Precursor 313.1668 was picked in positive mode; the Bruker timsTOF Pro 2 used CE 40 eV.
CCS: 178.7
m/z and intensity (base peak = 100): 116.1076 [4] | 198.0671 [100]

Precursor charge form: [M+H]+. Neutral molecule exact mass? 312.1586. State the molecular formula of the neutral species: C17H20N4O2. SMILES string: CC1CCN(C(=O)Nc2cnc(-c3ccccc3)nc2)C1CO. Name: 2-(hydroxymethyl)-3-methyl-N-(2-phenylpyrimidin-5-yl)pyrrolidine-1-carboxamide.
